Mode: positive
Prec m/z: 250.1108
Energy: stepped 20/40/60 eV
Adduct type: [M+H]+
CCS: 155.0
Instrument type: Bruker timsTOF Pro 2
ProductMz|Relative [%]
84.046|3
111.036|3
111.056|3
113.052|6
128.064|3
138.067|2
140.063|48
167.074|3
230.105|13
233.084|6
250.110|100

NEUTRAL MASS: 249.1026
FORMULA: C11H12FN5O
FRAGMENTS: 233.084 C11H10FN4O+, 230.105 C11H12N5O+, 140.063 C6H7FN3+, 113.052 C5H6FN2+, 111.056 C5H7N2O+
SMILES: Cc1cc(=O)[nH]c(CNc2ncnc(C)c2F)n1
